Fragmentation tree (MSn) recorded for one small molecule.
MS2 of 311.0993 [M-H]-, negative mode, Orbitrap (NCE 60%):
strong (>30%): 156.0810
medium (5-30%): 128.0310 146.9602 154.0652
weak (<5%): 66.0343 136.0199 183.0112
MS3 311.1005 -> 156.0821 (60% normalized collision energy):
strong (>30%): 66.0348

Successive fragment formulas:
C18H13F2N2O- -(C7H3F2NO)-> C11H10N-
Deduce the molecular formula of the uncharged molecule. C18H14F2N2O
Resolved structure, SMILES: O=C(Nc1cc(F)ccc1F)C(c1ccccc1)n1cccc1
